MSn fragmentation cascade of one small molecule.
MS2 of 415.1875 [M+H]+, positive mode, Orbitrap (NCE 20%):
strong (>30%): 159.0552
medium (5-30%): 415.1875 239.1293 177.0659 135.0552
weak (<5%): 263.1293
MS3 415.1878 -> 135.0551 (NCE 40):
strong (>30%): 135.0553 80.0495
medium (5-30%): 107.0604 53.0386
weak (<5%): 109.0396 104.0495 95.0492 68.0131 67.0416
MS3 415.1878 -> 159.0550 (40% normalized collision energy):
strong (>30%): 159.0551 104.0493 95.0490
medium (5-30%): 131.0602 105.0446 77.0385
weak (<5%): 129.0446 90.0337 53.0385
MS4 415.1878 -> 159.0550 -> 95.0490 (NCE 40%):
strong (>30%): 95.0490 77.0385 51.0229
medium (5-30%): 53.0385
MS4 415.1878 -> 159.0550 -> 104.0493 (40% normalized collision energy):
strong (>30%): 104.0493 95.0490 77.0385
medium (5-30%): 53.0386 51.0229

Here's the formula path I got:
C23H23N6O2+ -(C16H16N4O)-> C7H7N2O+
C23H23N6O2+ -(C14H16N4O)-> C9H7N2O+ -(C2HNO)-> C7H6N+
Q: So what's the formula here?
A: C23H22N6O2
Q: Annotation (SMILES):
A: Cc1cc(NC(=O)c2nn(C)c3ccccc23)ccc1NC(=O)c1cnn2c1CCC2
